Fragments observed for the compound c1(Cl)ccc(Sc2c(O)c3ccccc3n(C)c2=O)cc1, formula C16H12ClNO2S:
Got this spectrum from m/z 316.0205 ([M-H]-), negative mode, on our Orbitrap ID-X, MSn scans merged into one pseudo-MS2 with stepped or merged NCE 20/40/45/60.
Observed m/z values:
[144.0455, 52] [C9H6NO-]  [162.0018, 12] [C8H4NOS-]  [172.0403, 12] [C10H6NO2-]  [189.9966, 6] [C9H4NO2S-]  [205.0201, 100] [C10H7NO2S-]  [257.9911, 15]  [258.9989, 20]  [316.0205, 76] [C16H11ClNO2S-]
